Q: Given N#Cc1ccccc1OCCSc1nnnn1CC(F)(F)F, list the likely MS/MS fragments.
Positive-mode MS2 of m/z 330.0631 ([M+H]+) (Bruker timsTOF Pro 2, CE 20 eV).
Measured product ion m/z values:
tall: 287.047,178.033 [C9H8NOS+],150.001,146.061 [C9H8NO+]. medium: 330.064 [C12H11F3N5OS+],205.044,151.023 [C3H2F3N4+],119.050 [C8H7O+],106.030. short: 150.038 [C8H8NS+],144.045 [C9H6NO+],122.007,120.046 [C7H6NO+].
